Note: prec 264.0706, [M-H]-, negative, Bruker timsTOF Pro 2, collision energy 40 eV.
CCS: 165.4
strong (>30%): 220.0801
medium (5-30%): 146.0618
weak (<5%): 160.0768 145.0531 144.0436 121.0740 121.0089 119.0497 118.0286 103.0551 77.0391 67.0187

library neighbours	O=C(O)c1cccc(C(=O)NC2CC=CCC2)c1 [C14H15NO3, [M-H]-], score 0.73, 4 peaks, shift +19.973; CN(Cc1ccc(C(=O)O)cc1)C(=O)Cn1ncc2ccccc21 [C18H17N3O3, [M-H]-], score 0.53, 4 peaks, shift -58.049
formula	C13H15NO3S
neutral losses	CO2 (carbon dioxide) to 220.0801
smiles	O=C(O)c1cccc(C(=O)N2CCCSCC2)c1
